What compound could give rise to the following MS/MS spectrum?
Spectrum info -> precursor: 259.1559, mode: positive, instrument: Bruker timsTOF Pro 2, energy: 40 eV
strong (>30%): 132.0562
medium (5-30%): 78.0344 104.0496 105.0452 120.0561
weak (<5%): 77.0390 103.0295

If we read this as [M+H]+, the neutral should be 259.1559 - 1.0073 = 258.1486 Da.
Candidates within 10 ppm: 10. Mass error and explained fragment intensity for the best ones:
C14H18N4O +2.2 ppm, 100%
C12H23N2O2P -4.2 ppm, 86%
C13H23ClN2O -4.9 ppm, 77%
C14H18N4O was retained as the molecular formula: +2.2 ppm, RDBE 8, best fragment agreement.
So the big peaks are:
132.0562 C7H6N3+, loss of C7H13NO
120.0561 C6H6N3+, loss of C8H13NO
104.0496 C7H6N+, loss of C7H13N3O
78.0344 C5H4N+, loss of C9H15N3O
Candidate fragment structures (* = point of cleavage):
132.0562 *Cn1ncc2cccnc21
120.0561 *n1ncc2cccnc21
Spectrum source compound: CC1CC(CNC(=O)Cn2ncc3cccnc32)C1, C14H18N4O.
